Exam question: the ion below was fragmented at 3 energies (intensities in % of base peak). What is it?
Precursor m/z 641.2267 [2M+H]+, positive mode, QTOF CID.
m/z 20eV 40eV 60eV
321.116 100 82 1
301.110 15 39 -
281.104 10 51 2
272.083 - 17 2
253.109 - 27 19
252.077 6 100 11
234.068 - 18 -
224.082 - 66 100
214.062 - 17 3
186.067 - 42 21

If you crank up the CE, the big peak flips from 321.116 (C15H15F2N4O2+) to 224.082 (C13H10N3O+).
fragments	321.116 C15H15F2N4O2+, 272.083 C14H11FN3O2+, 252.077 C14H10N3O2+, 224.082 C13H10N3O+, 214.062 C11H8N3O2+, 186.067 C10H8N3O+
formula	C15H14F2N4O2
smiles	c1(-c2cccc(OC(F)F)c2)n[nH]cc1C(=O)NCC(C)C#N
